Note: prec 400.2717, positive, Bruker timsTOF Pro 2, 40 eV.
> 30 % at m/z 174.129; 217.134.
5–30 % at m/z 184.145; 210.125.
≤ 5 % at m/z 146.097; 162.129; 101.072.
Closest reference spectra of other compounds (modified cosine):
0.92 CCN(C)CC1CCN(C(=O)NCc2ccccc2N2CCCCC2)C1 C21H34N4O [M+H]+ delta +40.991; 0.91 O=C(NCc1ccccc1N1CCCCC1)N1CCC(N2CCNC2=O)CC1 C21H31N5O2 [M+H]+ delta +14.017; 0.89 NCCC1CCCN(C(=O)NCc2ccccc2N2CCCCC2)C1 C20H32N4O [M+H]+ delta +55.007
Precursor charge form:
[M+H]+
What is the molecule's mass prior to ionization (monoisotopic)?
399.2634
Which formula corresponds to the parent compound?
C22H33N5O2
2D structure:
O=C(NCc1ccccc1N1CCCCC1)N1CCC(N2CCCNC2=O)CC1
